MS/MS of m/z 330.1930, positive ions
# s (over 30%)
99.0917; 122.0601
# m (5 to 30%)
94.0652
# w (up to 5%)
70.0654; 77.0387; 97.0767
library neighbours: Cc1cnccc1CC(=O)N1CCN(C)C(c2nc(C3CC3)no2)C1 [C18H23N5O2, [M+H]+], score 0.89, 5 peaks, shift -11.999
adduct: [M+H]+
candidate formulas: C12H26F3N5S (-1.1 ppm), C17H23N5O2 (+1.7 ppm), C17H31NOS2 (+3.1 ppm); 26 CHNOPSFCl formulas within 10 ppm
formula: C17H23N5O2
fragments: 122.0601 C7H8NO+; 99.0917 C5H11N2+; 94.0652 C6H8N+
smiles: Cc1cc(C)c(C(=O)N2CCN(C)C(c3nc(C4CC4)no3)C2)[nH]1
instrument: Bruker timsTOF Pro 2
collision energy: 40 eV
ccs: 176.3
